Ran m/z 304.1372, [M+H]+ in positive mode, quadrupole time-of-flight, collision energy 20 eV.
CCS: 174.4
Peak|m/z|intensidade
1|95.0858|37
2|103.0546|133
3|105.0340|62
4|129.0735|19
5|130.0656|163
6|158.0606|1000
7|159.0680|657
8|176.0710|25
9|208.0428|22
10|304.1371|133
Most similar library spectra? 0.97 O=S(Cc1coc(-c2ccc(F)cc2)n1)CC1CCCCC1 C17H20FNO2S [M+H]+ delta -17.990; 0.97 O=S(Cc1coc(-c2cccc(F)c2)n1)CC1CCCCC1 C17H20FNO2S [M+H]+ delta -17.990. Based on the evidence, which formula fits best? C17H21NO2S. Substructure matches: benzene ring. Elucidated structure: O=S(Cc1coc(-c2ccccc2)n1)CC1CCCCC1.
